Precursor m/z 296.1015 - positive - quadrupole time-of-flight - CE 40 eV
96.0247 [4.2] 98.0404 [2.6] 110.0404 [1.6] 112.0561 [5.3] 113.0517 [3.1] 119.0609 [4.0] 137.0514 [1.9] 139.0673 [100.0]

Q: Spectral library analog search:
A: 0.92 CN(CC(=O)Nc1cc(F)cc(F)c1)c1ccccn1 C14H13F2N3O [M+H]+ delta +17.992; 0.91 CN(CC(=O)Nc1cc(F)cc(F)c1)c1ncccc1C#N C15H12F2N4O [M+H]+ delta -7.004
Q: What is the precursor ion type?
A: [M+H]+
Q: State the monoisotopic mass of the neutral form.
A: 295.0932
Q: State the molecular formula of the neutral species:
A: C14H12F3N3O
Q: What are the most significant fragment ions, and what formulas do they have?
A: 119.0609 C7H7N2+; 112.0561 C6H7FN+; 96.0247 C5H3FN+
Q: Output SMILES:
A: c1(N(C)CC(=O)Nc2cc(F)cc(F)c2)ncccc1F
Q: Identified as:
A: N-(3,5-difluorophenyl)-2-[(3-fluoropyridin-2-yl)(methyl)amino]acetamide
